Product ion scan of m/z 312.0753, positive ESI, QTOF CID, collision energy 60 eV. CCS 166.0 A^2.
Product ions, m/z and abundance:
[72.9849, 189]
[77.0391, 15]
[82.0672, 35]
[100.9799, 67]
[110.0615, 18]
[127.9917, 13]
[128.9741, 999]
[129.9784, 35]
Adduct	[M+H]+
Formula	C13H14ClN3O4
Smiles	Cc1nnc(C2CN(C(=O)c3ccc(Cl)o3)CC(C)O2)o1
